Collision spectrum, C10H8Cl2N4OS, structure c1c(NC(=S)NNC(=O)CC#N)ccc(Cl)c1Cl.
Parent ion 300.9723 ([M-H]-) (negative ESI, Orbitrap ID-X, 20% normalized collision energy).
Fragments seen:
57.0092  2 CHN2O-
65.9983  2 C3NO-
72.9865  5 CHN2S-
98.0359  51 C3H4N3O-
139.9925  7 C4H2N3OS-
184.9679  52
199.9786  2
225.9579  8
233.9661  51 C7H6Cl2N3S-
266.9841  100
300.9717  5 C10H7Cl2N4OS-
